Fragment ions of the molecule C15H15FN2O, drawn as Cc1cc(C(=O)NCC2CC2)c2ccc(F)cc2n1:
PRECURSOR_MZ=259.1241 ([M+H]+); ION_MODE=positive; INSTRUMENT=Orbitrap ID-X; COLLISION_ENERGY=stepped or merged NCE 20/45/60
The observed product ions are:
strong (>30%): 259.124 [C15H16FN2O+] 205.077 [C11H10FN2O+] 161.063 [C10H8FN+]
medium (5-30%): 177.082 [C10H10FN2+] 162.071 [C10H9FN+]
weak (<5%): 231.129 [C14H16FN2+] 204.118 178.066
